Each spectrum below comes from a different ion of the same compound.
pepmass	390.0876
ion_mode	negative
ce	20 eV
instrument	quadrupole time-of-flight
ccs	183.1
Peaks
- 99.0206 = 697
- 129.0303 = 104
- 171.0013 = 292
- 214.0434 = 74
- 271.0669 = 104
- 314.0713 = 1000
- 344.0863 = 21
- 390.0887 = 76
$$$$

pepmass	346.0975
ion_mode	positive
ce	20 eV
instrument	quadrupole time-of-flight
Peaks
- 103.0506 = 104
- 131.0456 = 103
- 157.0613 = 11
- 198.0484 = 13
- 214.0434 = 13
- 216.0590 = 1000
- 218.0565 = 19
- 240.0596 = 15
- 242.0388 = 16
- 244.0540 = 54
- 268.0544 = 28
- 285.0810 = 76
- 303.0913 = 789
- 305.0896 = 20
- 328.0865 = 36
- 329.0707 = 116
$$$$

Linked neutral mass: 345.0894 from 390.0876 as [M+HCOO]-, 345.0902 from 346.0975 as [M+H]+
What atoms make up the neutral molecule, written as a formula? C14H17ClFN3O4
What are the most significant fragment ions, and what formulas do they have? from the [M+HCOO]- precursor, 314.0713 C13H14ClFN3O3-, 271.0669 C12H13ClFN2O2-, 171.0013 C8H5ClFO-, 129.0303 C4H5N2O3-
Propose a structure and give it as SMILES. C(CO)(NC(N)=O)C(=O)N1CCOC(c2ccc(F)cc2Cl)C1
